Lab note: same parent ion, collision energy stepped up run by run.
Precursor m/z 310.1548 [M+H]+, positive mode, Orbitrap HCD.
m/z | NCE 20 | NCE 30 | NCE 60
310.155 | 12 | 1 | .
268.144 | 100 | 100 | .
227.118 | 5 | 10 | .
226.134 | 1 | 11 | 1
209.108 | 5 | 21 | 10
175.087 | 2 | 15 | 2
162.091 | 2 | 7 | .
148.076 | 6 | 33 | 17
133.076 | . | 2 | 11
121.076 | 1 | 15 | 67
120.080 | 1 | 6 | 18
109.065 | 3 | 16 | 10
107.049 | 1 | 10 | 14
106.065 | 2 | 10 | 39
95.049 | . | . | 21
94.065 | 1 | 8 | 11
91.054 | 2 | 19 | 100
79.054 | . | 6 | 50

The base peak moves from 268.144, C16H18N3O+, at the lowest energy to 91.054, C7H7+, at the highest.
Write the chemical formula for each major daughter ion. 268.144 C16H18N3O+, 226.134 C14H16N3+, 209.108 C14H13N2+, 148.076 C9H10NO+, 121.076 C7H9N2+, 120.080 C8H10N+, 91.054 C7H7+, 79.054 C6H7+. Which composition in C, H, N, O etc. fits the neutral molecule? C18H19N3O2. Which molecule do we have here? Diacetazotol. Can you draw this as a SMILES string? CC(=O)N(C(C)=O)c1ccc(N=Nc2ccccc2C)cc1C.
